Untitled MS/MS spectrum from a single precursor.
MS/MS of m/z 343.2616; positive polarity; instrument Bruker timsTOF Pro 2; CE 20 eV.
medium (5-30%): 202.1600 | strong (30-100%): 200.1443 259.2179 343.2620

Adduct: [M+H]+
Neutral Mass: 342.2532
Precursor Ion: C19H31N6+
Formula: C19H30N6
Smiles: C1CC(C)(CN(C)C(C)c2nnnn2C)CCN1Cc1ccccc1
